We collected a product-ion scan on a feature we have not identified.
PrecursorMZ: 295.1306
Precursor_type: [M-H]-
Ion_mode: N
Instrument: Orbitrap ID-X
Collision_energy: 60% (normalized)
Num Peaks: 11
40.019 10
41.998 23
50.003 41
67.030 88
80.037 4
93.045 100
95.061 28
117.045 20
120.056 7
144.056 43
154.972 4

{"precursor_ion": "C15H15N6O-", "diagnostic_ions": "41.998 = cyanate", "formula": "C15H16N6O", "rdbe": "11", "smiles": "c1(C(=O)NCc2cccnc2-n2ccnc2)cc(CC)[nH]n1"}
